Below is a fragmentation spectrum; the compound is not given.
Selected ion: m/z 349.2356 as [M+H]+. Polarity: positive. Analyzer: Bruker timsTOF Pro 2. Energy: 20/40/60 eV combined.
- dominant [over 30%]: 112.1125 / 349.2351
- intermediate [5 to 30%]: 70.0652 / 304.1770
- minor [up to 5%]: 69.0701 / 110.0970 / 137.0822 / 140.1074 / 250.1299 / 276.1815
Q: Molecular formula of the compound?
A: C17H28N6O2
Q: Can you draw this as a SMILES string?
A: CN(C)C(=O)C1Cn2c(C)nnc2CN1C(=O)CN1CCC(C)CC1
